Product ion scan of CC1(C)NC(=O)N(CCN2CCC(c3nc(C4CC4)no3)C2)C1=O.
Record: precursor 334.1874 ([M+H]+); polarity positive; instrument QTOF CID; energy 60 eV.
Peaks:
strong (>30%): 127.0870 [C6H11N2O+]
medium (5-30%): 155.0820 [C7H11N2O2+] 124.0763 [C7H10NO+] 112.0760 [C6H10NO+] 86.0605 [C4H8NO+] 84.0448 [C4H6NO+]
weak (<5%): 96.0814 [C6H10N+] 94.0654 [C6H8N+] 87.0578 84.0814 [C5H10N+] 69.0342 [C4H5O+]
Ion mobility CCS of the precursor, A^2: 186.0
